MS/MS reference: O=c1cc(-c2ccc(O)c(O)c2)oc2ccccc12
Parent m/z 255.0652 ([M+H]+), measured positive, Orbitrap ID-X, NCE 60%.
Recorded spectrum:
m/z 65.0384  438 "C5H5+"; 93.0333  406 "C6H5O+"; 95.0490  520 "C6H7O+"; 121.0283  1000; 135.0440  599; 161.0233  467; 181.0648  444; 255.0652  917 "C15H11O4+"
